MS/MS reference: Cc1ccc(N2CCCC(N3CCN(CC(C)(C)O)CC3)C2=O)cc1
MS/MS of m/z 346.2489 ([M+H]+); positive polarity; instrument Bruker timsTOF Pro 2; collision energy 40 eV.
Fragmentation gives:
strong (>30%): 160.112 [C11H14N+]
medium (5-30%): 97.076 [C5H9N2+] 98.097 [C6H12N+] 139.123 [C8H15N2+] 140.131 [C8H16N2+] 156.126 [C8H16N2O+] 201.138 [C13H17N2+] 211.181 [C12H23N2O+]
weak (<5%): 99.093 [C5H11N2+] 137.108 [C8H13N2+] 138.115 [C8H14N2+] 193.170 [C12H21N2+] 229.134 [C14H17N2O+] 231.150 [C14H19N2O+] 328.238 [C20H30N3O+] 346.249 [C20H32N3O2+]
CCS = 182.2
